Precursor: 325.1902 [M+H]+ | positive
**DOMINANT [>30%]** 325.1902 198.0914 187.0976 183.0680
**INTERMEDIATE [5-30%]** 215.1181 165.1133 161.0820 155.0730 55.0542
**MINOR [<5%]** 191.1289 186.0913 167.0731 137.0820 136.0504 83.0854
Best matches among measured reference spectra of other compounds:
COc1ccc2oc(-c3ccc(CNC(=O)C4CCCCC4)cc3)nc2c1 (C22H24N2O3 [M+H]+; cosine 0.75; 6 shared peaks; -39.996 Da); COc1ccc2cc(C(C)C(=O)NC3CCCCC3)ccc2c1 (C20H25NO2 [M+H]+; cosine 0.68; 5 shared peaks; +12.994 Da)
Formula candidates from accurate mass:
C12H28N4O4S (-0.6 ppm), C20H24N2O2 (-2.6 ppm), C11H26FN6O2P (-3.0 ppm), C12H26ClFN6O (-3.5 ppm), C14H29ClN2O4 (+4.1 ppm); 14 CHNOPSFCl formulas within 5 ppm
Formula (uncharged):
C20H24N2O2
Main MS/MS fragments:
215.1181 C13H15N2O+, 198.0914 C13H12NO+, 183.0680 C12H9NO+, 155.0730 C11H9N+, 55.0542 C4H7+
Annotation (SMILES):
COc1ccc(-c2ncccc2CNC(=O)CC2CCCC2)cc1
What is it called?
2-CYCLOPENTYL-N-{[2-(4-METHOXYPHENYL)PYRIDIN-3-YL]METHYL}ACETAMIDE
Instrument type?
Orbitrap ID-X
CE:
merged NCE 20/45/60
